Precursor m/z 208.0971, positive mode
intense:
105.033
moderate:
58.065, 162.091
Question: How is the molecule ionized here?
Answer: [M+H]+
Question: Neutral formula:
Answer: C11H13NO3
Question: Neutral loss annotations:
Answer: CH2O2 (formic acid (or H2O + CO)) to 162.091
Question: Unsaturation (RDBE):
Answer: 6
Question: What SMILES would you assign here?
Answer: CC(C)(NC(=O)c1ccccc1)C(=O)O
Question: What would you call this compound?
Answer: N-benzoyl-2-methylalanine
Question: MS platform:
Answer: Orbitrap ID-X
Question: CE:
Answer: NCE 20
